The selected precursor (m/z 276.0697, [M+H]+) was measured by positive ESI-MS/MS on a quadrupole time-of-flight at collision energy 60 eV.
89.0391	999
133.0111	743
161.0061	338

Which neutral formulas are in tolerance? C14H13NO3S (+2.9 ppm), C11H11F2NO5 (+6.9 ppm), C7H10FN7O2S (+8.5 ppm), C8H13ClF3N3O2 (-8.8 ppm); 33 CHNOPSFCl formulas within 10 ppm
Determine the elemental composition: C14H13NO3S
Label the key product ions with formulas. 161.0061 C9H5OS+, 133.0111 C8H5S+
Which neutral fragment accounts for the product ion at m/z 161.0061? C5H9NO2
From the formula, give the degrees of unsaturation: 9
What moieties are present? carboxylic acid, amide, benzene ring, pyrrolidine, thiophene
Report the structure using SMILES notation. O=C(O)C1CCCN1C(=O)c1cc2ccccc2s1
